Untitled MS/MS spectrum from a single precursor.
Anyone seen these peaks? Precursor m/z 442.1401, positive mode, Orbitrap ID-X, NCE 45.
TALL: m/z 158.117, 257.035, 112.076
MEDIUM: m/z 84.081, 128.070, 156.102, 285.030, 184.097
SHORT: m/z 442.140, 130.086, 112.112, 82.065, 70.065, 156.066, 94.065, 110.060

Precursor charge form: [M+H]+. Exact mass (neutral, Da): 441.1334. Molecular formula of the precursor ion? C20H23F3N3O3S+. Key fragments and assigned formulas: 285.030 C12H8F3N2OS+, 257.035 C11H8F3N2S+, 184.097 C9H14NO3+, 158.117 C8H16NO2+, 156.102 C8H14NO2+, 128.070 C6H10NO2+, 112.076 C6H10NO+, 84.081 C5H10N+. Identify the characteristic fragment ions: 84.081 = tetrahydropyridinium (piperidine type). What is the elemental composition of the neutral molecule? C20H22F3N3O3S. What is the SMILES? CCOC(=O)C1CCN(C(=O)Cc2csc(Nc3cccc(C(F)(F)F)c3)n2)CC1.
